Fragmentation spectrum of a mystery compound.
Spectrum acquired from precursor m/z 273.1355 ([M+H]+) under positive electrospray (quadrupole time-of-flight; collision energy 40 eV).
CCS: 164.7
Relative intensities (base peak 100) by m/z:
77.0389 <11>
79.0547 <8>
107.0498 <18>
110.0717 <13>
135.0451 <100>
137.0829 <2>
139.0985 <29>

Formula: C14H16N4O2
Smiles: Cc1cc(C(=O)N2CCC(c3nnc[nH]3)C2)ccc1O
Name: 2-methyl-4-[3-(4H-1,2,4-triazol-3-yl)pyrrolidine-1-carbonyl]phenol
